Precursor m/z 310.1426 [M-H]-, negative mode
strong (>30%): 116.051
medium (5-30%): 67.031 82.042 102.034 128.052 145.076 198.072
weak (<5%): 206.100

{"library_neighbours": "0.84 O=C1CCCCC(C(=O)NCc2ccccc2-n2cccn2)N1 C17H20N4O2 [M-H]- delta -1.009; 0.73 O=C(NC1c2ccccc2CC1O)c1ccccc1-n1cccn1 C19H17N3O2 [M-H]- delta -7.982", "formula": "C15H17N7O", "fragments": "128.052 C9H6N-; 116.051 C8H6N-; 102.034 C7H4N-; 82.042 C3H4N3-; 67.031 C3H3N2-", "smiles": "Cn1ncnc1CNC(=O)NCc1ccccc1-n1cccn1", "instrument": "Bruker timsTOF Pro 2", "collision_energy": "40 eV", "ccs": "173.4"}
